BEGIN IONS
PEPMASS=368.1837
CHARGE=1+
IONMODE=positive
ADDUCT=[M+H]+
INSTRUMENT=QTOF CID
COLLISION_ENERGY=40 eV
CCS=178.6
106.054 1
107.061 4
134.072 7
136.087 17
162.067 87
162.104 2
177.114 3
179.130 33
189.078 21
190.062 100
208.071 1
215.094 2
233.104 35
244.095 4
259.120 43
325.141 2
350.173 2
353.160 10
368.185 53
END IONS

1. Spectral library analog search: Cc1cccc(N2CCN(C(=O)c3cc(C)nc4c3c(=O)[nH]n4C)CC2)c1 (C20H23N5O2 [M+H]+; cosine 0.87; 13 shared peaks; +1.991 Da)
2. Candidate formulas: C15H30FN3O2S2 (+0.2 ppm), C18H21N7O2 (+2.0 ppm), C14H26F5NO4 (-4.8 ppm); 55 CHNOPSFCl formulas within 10 ppm
3. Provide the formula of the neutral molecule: C18H21N7O2
4. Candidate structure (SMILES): Cc1cc(C(=O)N2CCN(c3ccnc(C)n3)CC2)c2c(=O)[nH]n(C)c2n1
